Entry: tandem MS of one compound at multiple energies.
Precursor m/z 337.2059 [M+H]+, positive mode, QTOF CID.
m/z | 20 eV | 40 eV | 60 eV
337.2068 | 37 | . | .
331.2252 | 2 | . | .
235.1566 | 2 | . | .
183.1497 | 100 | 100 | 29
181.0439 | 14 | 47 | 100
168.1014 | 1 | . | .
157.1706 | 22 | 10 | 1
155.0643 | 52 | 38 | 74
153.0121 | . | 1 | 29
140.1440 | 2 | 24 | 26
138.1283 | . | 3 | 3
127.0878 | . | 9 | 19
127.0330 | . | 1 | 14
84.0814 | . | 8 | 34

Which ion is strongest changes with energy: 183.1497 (C10H19N2O+) at the low end, 181.0439 (C8H9N2OS+) at the high end.
1. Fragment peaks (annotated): 183.1497 C10H19N2O+; 181.0439 C8H9N2OS+; 157.1706 C9H21N2+; 155.0643 C7H11N2S+; 153.0121 C6H5N2OS+; 140.1440 C9H18N+; 127.0878 C6H11N2O+; 127.0330 C5H7N2S+
2. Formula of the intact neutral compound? C17H28N4OS
3. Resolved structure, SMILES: CC(C)CN1CCC(NC(=O)Nc2nc3c(s2)CCCC3)CC1
4. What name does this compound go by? 1-[1-(2-methylpropyl)piperidin-4-yl]-3-(4,5,6,7-tetrahydro-1,3-benzothiazol-2-yl)urea
